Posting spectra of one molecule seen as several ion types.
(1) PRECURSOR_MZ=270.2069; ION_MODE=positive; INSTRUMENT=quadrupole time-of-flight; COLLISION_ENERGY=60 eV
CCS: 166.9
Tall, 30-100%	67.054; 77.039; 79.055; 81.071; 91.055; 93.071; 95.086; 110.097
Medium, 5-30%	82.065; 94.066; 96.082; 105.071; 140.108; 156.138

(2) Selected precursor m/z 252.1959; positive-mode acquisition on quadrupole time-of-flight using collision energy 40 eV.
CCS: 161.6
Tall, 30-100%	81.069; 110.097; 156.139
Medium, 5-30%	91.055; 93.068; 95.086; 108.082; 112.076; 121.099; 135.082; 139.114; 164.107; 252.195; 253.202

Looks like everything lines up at 269.1996 from 270.2069 as [M+H]+; 269.1992 from 252.1959 as [M+H-H2O]+ neutral.
Q: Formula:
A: C15H27NO3
Q: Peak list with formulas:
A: from the [M+H-H2O]+ precursor, 156.139 C9H18NO+; 112.076 C6H10NO+; 110.097 C7H12N+; 95.086 C7H11+; 81.069 C6H9+
Q: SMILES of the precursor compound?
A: C(=O)(CC(O)C(C)C)N1CCC2(CCOCC2)CC1
Q: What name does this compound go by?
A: 3-hydroxy-4-methyl-1-{3-oxa-9-azaspiro[5.5]undecan-9-yl}pentan-1-one
